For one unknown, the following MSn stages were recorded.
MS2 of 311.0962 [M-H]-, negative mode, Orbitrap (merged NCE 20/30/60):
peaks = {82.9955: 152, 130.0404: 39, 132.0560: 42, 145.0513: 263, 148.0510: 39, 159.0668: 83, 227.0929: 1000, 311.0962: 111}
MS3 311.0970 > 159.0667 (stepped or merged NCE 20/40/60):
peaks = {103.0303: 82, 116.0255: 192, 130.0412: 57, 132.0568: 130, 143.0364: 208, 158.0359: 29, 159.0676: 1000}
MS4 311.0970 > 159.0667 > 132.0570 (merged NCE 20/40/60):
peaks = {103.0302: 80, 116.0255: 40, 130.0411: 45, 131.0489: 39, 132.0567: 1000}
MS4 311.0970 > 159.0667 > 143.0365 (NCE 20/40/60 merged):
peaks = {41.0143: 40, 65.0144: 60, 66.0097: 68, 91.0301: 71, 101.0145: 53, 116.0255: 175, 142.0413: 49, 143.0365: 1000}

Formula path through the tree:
C16H15N4OS- -(C8H8OS)-> C8H7N4- -(CHN)-> C7H6N3-
C16H15N4OS- -(C8H8OS)-> C8H7N4- -(CH4)-> C7H3N4-
1. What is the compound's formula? C16H16N4OS
2. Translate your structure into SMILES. OC(CNc1ncnc2ncccc12)(c1cccs1)C1CC1
